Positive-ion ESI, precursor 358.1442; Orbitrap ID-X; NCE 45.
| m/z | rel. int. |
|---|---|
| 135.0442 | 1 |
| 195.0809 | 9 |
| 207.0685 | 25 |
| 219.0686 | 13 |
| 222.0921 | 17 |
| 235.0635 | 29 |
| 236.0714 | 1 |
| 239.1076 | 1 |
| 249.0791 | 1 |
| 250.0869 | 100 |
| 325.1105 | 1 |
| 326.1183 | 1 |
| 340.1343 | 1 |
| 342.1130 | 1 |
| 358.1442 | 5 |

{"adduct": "[M+H]+", "neutral_mass": "357.1365", "candidate_formulas": "C23H19NO3 (+1.2 ppm), C13H25F2N3O2S2 (+3.6 ppm), C14H25ClFNO6 (+4.1 ppm); 38 CHNOPSFCl formulas within 5 ppm", "formula": "C23H19NO3", "groups": "lactam, methoxy, benzene ring", "smiles": "COc1ccc(C(=C2C(=O)Nc3ccccc32)c2ccc(OC)cc2)cc1"}
